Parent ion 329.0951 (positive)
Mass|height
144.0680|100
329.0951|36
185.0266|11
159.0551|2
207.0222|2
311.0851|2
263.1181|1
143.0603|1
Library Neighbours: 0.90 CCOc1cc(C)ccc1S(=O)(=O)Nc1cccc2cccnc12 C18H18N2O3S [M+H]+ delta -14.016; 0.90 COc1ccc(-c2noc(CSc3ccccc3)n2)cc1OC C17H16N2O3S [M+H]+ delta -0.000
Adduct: [M+H]+
Formula: C17H16N2O3S
Precursor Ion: C17H17N2O3S+
Fragments: 185.0266 C8H9O3S+, 144.0680 C9H8N2+
Rdbe: 11
Groups: aniline nitrogen, sulfonamide, benzene ring, pyridine
Smiles: CCOc1ccc(S(=O)(=O)Nc2cccc3cccnc23)cc1
Instrument: Orbitrap ID-X
Collision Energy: 20% (normalized)
